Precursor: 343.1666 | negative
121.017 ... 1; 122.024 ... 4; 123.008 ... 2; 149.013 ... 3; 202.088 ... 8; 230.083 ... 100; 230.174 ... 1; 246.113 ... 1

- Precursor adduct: [M-H]-
- Which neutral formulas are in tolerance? C19H24N2O4 (+0.8 ppm), C12H21FN8O3 (+5.3 ppm), C15H20N8O2 (+8.6 ppm), C15H28N4OS2 (+9.9 ppm); 52 CHNOPSFCl formulas within 10 ppm
- Determine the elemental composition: C19H24N2O4
- What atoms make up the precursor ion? C19H23N2O4-
- What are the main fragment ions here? 230.083 C13H12NO3-, 202.088 C12H12NO2-
- Name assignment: N-{3-[(cyclopropylcarbamoyl)methoxy]-4-methoxyphenyl}bicyclo[3.1.0]hexane-6-carboxamide
- Best-matching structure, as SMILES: O(CC(=O)NC1CC1)c1cc(NC(=O)C2C3CCCC32)ccc1OC
- Instrument: Bruker timsTOF Pro 2
- Which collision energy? 40 eV
- CCS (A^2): 188.3
